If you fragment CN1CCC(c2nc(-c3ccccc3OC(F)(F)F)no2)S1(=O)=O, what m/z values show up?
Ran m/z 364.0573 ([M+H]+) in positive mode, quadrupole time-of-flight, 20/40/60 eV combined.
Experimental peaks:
Large (> 30 %):
98.061 162.023 203.043 [C8H6F3N2O+]
Medium (5–30 %):
70.065 [C4H8N+] 90.034 117.045 [C7H5N2+] 137.052 138.036 183.037 [C8H5F2N2O+] 237.048 364.058 [C13H13F3N3O4S+]
Small (≤ 5 %):
68.050 [C4H6N+] 80.049 164.019 344.052 [C13H12F2N3O4S+]
CCS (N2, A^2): 167.8
